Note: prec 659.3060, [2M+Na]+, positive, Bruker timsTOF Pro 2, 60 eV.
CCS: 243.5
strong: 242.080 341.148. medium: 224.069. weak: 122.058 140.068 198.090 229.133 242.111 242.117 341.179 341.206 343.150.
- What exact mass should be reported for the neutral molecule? 318.1580
- Which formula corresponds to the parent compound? C17H22N2O4
- formula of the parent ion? C34H44N4NaO8+
- Write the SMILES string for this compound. O=C1C(C(=O)N(CC)CCC(=O)O)CCN1c1ccc(C)cc1
- Name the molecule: 3-{N-ethyl-1-[1-(4-methylphenyl)-2-oxopyrrolidin-3-yl]formamido}propanoic acid
